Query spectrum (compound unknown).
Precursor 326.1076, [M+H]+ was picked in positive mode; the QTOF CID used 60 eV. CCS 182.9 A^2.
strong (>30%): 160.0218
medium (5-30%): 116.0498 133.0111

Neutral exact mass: 325.0997. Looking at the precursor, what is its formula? C16H16N5OS+. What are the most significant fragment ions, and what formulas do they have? 160.0218 C9H6NS+. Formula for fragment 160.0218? C9H6NS+. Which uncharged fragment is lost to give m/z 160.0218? C7H10N4O. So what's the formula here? C16H15N5OS. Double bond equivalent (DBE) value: 12. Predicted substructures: amide, benzene ring, thiazole. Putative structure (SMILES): Cc1nnc2n1CCN(C(=O)c1cnc(-c3ccccc3)s1)C2.
